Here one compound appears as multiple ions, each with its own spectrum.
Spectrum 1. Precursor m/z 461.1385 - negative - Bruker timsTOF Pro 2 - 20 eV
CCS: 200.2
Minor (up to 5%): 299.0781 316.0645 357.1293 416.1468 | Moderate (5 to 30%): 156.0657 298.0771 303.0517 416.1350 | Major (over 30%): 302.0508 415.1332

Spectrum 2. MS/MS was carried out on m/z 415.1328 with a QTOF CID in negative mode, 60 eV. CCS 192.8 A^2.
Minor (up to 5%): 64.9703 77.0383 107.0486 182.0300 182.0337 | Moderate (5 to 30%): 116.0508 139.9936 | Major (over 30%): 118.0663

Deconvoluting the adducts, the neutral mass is 416.1403 from 461.1385 as [M+HCOO]-, 416.1401 from 415.1328 as [M-H]-.
Suggest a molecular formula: C21H24N2O5S. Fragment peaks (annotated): from the [M+HCOO]- precursor, 415.1332 C21H23N2O5S-, 316.0645 C16H14NO4S-, 302.0508 C15H12NO4S-, 298.0771 C13H16NO5S-, 156.0657 C7H10NO3-. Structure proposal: c1(S(=O)(=O)N2CCc3ccccc32)cccc(C(=O)OCC(=O)NCC(C)C)c1.
